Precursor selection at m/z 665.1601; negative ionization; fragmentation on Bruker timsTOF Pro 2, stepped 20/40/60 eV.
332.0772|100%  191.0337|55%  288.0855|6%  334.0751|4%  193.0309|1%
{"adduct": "[2M-H]-", "neutral_mass": "333.0835", "formula": "C17H16FNO3S", "name": "1-[5-(4-fluorophenyl)-4-methylthiophene-2-carbonyl]pyrrolidine-3-carboxylic acid", "smiles": "Cc1cc(C(=O)N2CCC(C(=O)O)C2)sc1-c1ccc(F)cc1"}
